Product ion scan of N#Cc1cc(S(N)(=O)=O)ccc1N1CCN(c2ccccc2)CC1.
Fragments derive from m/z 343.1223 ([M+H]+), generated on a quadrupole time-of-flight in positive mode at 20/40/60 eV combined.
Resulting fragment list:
77.039 | 3
91.055 | 2
103.055 | 2
117.058 | 5
118.064 | 6
120.082 | 18
130.066 | 3
131.074 | 3
132.075 | 2
143.064 | 9
144.069 | 19
146.098 | 3
158.085 | 3
210.034 | 5
224.050 | 8
246.116 | 4
262.135 | 2
326.096 | 7
343.124 | 100
